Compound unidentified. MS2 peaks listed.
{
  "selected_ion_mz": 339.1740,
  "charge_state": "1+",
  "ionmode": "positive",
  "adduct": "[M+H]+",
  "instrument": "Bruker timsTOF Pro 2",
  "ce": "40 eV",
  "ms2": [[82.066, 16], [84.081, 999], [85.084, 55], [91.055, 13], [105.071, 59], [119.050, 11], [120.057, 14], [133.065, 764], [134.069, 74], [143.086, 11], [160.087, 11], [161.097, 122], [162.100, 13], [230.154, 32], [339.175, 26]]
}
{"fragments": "230.154 C15H20NO+; 161.097 C11H13O+; 133.065 C9H9O+; 105.071 C8H9+; 84.081 C5H10N+", "formula": "C17H26N2O3S", "rdbe": "6", "smiles": "CCNS(=O)(=O)C1CCN(CCCc2ccc3c(c2)CCO3)C1"}
